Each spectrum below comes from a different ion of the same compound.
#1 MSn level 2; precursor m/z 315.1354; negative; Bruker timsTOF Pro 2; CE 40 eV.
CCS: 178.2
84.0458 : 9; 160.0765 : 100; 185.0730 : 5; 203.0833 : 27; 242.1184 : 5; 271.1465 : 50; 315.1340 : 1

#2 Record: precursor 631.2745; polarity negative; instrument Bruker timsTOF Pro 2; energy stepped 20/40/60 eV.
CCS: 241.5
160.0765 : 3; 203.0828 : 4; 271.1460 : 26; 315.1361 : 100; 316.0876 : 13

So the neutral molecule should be 316.1427 from 315.1354 as [M-H]-, 316.1409 from 631.2745 as [2M-H]-.
{"formula": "C17H20N2O4", "fragments": "from the [2M-H]- precursor, 315.1361 C17H19N2O4-, 271.1460 C16H19N2O2-, 203.0828 C11H11N2O2-", "smiles": "CC1(C(=O)O)CCN(C(=O)c2cccc(N3CCCC3=O)c2)C1", "name": "3-methyl-1-[3-(2-oxopyrrolidin-1-yl)benzoyl]pyrrolidine-3-carboxylic acid"}
